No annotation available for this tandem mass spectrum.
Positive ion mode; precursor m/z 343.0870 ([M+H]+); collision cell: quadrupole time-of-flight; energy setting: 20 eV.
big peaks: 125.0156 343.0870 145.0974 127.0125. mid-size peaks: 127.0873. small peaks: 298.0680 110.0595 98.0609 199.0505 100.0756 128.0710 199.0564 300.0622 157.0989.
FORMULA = C15H19ClN2O3S
RDBE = 7
SMILES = NC(=O)C1(O)CCN(C(=O)CSCc2ccc(Cl)cc2)CC1
